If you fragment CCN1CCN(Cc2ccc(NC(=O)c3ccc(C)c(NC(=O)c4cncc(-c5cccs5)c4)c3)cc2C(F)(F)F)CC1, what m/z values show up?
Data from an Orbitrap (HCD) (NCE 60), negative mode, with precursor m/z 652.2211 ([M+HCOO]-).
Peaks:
# large [over 30%]
332.0767,445.1843
# medium [5 to 30%]
160.0225 [C9H6NS-],292.0668,275.0644 [C17H11N2S-],324.0565,132.0455 [C8H6NO-]
# small [up to 5%]
136.0405,200.0327 [C9H5F3NO-],274.0569,173.0460,333.0850,291.0591,319.0553,364.0664,286.1532 [C14H19F3N3-]
